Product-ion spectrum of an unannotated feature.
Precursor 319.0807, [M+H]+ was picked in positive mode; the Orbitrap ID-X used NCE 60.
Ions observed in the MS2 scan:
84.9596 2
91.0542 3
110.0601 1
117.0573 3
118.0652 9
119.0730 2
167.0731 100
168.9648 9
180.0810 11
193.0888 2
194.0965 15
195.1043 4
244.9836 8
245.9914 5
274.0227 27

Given [M+H]+, one obtains M = 319.0807 - 1.0073 = 318.0734 Da.
Elemental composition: C16H19BrN2, +0.8 ppm, RDBE 8.
Fragment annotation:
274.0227 C14H13BrN+, loss of dimethylamine or ethylamine (C2H7N)
244.9836 C12H8BrN+, loss of C4H12N
194.0965 C14H12N+, loss of C2H8BrN
180.0810 C13H10N+, loss of C3H10BrN
168.9648 C7H6Br+, loss of C9H14N2
167.0731 C12H9N+, loss of C4H11BrN
118.0652 C8H8N+, loss of C8H12BrN
Which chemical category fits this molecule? Pyridines and derivatives / Pheniramines
Spectrum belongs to Brompheniramine (C16H19BrN2); structure given as CN(C)CCC(c1ccc(Br)cc1)c1ccccn1.
